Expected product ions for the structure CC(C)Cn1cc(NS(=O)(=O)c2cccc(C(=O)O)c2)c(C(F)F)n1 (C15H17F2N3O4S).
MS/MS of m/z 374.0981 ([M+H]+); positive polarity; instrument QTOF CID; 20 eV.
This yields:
- MINOR, below 5%: 170.0705,298.0333,252.1169 [C12H18N3OS+],298.0279,229.0483,242.1345
- INTERMEDIATE, 5-30%: 226.1339,290.1304,374.0991 [C15H18F2N3O4S+],270.1237,170.0757
- DOMINANT, above 30% of base peak: 354.0923 [C15H17FN3O4S+]
Ion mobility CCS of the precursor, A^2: 257.3
